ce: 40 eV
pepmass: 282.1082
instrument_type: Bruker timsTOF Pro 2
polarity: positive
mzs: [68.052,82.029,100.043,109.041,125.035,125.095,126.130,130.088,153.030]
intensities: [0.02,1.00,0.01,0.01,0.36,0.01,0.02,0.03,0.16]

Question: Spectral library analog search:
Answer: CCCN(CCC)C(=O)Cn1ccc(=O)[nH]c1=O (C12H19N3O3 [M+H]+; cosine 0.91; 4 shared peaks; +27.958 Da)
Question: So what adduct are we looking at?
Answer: [M+H]+
Question: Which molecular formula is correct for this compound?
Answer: C12H15N3O5
Question: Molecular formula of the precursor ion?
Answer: C12H16N3O5+
Question: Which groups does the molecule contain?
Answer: carboxylic acid; amide; pyrimidine
Question: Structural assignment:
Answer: O=c1ccn(CC(=O)N(CC(=O)O)CC2CC2)c(=O)[nH]1
